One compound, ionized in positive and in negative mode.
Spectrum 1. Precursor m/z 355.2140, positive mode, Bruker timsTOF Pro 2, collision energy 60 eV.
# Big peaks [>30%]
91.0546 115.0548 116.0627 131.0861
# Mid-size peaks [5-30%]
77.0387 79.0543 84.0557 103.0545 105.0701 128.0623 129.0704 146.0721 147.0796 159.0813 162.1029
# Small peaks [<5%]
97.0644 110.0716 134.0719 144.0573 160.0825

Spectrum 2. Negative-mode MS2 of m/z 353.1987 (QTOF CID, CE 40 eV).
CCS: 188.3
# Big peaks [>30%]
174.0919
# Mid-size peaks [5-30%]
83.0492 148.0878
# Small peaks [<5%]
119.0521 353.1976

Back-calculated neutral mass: 354.2067 from 355.2140 as [M+H]+; 354.2060 from 353.1987 as [M-H]-.
Formula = C20H26N4O2
Fragments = from the [M+H]+ precursor, 131.0861 C10H11+; 129.0704 C10H9+; 116.0627 C9H8+; 115.0548 C9H7+; 91.0546 C7H7+
Smiles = Cc1ccc(C2CC2)c(C(=O)NCC2CC(c3nncn3C)CC2O)c1
